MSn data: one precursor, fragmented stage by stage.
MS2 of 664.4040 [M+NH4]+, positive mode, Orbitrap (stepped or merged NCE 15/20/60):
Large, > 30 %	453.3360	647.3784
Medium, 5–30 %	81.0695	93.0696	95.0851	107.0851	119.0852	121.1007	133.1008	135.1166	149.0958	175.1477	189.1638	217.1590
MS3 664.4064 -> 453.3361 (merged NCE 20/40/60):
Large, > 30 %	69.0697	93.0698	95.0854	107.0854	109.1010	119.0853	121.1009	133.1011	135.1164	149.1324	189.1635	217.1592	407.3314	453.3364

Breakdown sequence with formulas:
C36H58NO10+ -(C6H13NO7)-> C30H45O3+
Chemical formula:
C36H54O10
Which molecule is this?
Monoglucuronylglycyrrhetinic acid
Structure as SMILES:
CC1(C(=O)O)CCC2(C)CCC3(C)C(=CC(=O)C4C5(C)CCC(OC6OC(C(=O)O)C(O)C(O)C6O)C(C)(C)C5CCC43C)C2C1
Most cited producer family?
Fabaceae
